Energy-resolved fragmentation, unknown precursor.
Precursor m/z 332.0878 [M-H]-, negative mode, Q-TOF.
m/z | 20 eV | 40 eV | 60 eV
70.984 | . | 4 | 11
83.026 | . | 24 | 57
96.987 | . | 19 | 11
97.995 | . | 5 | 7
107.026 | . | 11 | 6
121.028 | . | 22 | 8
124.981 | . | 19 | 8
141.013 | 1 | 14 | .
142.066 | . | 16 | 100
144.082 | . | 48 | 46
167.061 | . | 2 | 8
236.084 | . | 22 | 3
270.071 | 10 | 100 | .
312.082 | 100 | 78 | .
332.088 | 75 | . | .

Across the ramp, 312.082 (C16H14N3O2S-) is the base peak at the low end and 142.066 (C10H8N-) at the high end.
Question: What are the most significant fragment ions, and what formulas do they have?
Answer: 312.082 C16H14N3O2S-; 144.082 C10H10N-; 142.066 C10H8N-; 141.013 C5H5N2OS-; 124.981 C4HN2OS-; 96.987 C3HN2S-
Question: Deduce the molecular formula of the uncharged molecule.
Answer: C16H16FN3O2S
Question: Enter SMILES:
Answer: CC(=O)Nc1nc(C(=O)N2CCC(F)(c3ccccc3)C2)cs1
